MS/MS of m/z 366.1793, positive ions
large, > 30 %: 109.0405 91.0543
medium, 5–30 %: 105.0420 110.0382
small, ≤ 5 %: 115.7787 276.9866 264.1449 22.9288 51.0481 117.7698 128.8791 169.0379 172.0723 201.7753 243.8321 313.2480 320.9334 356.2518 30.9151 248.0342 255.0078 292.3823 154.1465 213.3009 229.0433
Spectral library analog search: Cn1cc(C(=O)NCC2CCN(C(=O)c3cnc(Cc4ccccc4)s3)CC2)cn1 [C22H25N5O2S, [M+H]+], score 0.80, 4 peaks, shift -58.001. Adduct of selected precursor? [M+Na]+. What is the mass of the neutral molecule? 343.1896. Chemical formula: C19H25N3O3. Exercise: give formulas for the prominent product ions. 109.0405 C5H5N2O+, 105.0420 C4H6N2Na+, 91.0543 C7H7+. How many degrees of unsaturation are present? 9. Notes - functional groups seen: carboxylic acid; amide; benzene ring; pyrazole. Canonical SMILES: Cc1nn(C(C)(C)C)cc1C(=O)N(Cc1ccccc1)C(C)C(=O)O. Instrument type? Bruker timsTOF Pro 2. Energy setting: 60 eV. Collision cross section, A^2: 197.5.
